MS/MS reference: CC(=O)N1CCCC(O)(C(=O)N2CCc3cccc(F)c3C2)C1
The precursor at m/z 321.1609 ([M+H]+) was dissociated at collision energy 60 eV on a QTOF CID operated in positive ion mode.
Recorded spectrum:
mz,intensity
82.0665,270
100.0770,999
110.0612,314
133.0459,272
134.0426,201
135.0616,197
152.0879,468
160.0568,749
